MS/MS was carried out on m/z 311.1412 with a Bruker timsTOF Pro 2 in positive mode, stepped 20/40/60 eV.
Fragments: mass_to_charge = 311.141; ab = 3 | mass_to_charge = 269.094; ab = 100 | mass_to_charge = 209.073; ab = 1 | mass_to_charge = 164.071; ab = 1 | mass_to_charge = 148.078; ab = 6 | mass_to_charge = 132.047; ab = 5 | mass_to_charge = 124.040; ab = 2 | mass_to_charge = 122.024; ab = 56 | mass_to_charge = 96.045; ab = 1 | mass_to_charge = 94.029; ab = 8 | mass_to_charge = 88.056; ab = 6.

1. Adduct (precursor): [M+H]+
2. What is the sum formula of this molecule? C15H19FN2O4
3. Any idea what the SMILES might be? CC(C)Oc1ccc(C(=O)N2CC(F)CC2CC(=O)O)cn1
